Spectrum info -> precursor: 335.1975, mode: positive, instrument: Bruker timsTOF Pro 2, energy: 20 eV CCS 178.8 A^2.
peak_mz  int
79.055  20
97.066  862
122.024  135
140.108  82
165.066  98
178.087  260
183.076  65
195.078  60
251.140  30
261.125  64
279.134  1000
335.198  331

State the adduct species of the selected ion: [M+H]+. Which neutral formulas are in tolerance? C18H26N2O4 (+2.9 ppm), C8H25ClF2N10 (-5.4 ppm), C13H27ClN6O2 (+5.5 ppm), C14H28FN4O2P (-9.5 ppm); 28 CHNOPSFCl formulas within 10 ppm. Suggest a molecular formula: C18H26N2O4. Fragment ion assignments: 279.134 C14H19N2O4+; 178.087 C10H12NO2+; 97.066 C6H9O+. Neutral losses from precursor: C4H8 (butene) to 279.134. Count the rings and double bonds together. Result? 7. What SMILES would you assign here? CC(C)COc1ncccc1C(=O)N1CCOC2(CCCOC2)C1. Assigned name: 4-[2-(2-methylpropoxy)pyridine-3-carbonyl]-1,8-dioxa-4-azaspiro[5.5]undecane.
